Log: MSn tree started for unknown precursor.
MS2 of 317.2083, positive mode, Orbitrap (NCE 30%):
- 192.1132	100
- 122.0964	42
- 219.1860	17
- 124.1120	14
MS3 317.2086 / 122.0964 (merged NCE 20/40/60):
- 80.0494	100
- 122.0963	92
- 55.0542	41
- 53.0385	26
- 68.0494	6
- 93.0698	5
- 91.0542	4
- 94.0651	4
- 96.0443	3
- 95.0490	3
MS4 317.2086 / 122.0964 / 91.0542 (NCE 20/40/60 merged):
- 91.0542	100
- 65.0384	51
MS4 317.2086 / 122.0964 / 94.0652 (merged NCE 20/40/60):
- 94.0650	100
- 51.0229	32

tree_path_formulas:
C16H25N6O+, minus C8H13N5O gives C8H12N+, minus CH5N gives C7H7+
C16H25N6O+, minus C8H13N5O gives C8H12N+, minus C2H4 gives C6H8N+
1. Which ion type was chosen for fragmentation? [M+H]+
2. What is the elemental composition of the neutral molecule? C16H24N6O
3. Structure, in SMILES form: CC(C)(C)c1cn(C2CC3CCC(C2)N3Cc2nnco2)nn1
